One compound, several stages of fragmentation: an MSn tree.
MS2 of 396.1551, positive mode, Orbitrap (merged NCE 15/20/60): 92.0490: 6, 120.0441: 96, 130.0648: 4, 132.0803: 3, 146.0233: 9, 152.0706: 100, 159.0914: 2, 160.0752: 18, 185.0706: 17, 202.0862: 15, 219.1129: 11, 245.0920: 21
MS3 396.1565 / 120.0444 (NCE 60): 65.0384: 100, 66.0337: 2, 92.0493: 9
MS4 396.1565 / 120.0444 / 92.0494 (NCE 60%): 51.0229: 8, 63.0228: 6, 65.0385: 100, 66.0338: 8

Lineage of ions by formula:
C21H22N3O5+, minus C14H16N2O4 gives C7H6NO+, minus CO gives C6H6N+
{"adduct": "[M+H]+", "formula": "C21H21N3O5", "smiles": "c1ccc(NC(=O)NC(Cc2c[nH]c3ccccc23)C(=O)OC)c(C(=O)OC)c1"}
